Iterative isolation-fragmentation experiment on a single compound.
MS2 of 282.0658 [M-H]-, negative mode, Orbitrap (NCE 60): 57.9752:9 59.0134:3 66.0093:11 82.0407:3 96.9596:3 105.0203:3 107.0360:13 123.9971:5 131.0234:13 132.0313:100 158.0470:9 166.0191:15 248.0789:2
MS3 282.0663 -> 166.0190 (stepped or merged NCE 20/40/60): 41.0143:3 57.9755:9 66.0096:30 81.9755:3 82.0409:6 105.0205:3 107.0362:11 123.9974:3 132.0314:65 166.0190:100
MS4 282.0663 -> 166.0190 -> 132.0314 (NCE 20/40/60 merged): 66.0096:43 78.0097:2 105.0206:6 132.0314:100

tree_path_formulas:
C10H12N5O3S- -(C5H8O3)-> C5H4N5S- -(H2S)-> C5H2N5-
Q: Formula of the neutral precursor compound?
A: C10H13N5O3S
Q: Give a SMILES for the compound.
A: c12nc(N)nc(S)c1ncn2C1CC(O)C(CO)O1
